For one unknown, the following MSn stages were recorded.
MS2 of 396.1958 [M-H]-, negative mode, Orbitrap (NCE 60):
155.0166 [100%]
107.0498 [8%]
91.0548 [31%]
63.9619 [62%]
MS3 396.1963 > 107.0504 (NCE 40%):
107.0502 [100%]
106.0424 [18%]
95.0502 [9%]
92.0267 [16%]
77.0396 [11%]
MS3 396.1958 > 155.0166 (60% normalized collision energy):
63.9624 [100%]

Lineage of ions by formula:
C19H30N3O4S- -(C12H23N3O3S)-> C7H7O-
C19H30N3O4S- -(C12H23N3O2)-> C7H7O2S-
1. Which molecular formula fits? C19H31N3O4S
2. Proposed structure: Cc1ccc(S(=O)(=O)NC(C(=O)NCC2(C)CCN(C)CC2)C(C)O)cc1
